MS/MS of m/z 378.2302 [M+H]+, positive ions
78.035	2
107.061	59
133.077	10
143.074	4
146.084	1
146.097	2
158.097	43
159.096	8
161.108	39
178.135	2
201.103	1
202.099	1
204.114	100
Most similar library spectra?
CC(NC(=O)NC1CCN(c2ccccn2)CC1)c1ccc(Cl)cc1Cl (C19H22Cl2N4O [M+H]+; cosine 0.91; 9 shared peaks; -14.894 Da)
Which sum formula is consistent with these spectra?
C22H27N5O
Does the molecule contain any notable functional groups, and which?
urea, benzene ring, pyridine, indole, piperidine
Elucidated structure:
Cc1cccc2[nH]cc(CCNC(=O)NC3CCN(c4ccccn4)CC3)c12
Instrument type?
Bruker timsTOF Pro 2
Which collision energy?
40 eV
